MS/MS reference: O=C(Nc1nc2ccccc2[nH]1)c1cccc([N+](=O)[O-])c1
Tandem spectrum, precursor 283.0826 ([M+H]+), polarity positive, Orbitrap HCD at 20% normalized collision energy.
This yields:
  [135.0554]=7
  [150.0188]=13
  [265.0724]=3
  [283.0832]=100
